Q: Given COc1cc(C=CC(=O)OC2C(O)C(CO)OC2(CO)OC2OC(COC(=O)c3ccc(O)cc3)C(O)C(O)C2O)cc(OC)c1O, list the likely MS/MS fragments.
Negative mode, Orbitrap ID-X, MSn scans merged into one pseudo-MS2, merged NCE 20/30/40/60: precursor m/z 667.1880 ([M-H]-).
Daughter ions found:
41.0031 77 "C2HO-"
59.0137 31 "C2H3O2-"
63.0239 24 "C5H3-"
65.0032 125 "C4HO-"
91.0189 565 "C6H3O-"
92.0267 26 "C6H4O-"
93.0345 165 "C6H5O-"
119.0139 447 "C7H3O2-"
137.0242 176 "C7H5O3-"
147.0087 184
148.0166 58
175.0035 546
176.0114 135
179.0346 59 "C9H7O4-"
190.0270 999 "C10H6O4-"
191.0349 57 "C10H7O4-"
205.0505 515 "C11H9O4-"
239.0558 40 "C11H11O6-"
461.1306 38 "C19H25O13-"
667.1883 25 "C30H35O17-"
